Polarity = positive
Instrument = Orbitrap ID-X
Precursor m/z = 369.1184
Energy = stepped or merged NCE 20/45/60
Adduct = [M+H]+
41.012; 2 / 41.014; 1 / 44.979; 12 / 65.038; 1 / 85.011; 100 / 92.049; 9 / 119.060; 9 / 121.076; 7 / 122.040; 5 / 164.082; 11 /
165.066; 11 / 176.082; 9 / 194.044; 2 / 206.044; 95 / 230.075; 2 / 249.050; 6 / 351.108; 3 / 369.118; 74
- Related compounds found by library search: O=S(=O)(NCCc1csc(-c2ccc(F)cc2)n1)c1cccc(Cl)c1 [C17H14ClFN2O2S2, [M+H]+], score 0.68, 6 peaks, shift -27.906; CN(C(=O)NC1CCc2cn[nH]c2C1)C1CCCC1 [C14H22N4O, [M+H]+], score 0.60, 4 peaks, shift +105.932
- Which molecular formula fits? C19H17FN4OS
- Determine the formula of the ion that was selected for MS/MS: C19H18FN4OS+
- Molecular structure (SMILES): O=C(NCCc1csc(-c2ccc(F)cc2)n1)c1cc2c(nn1)CCC2
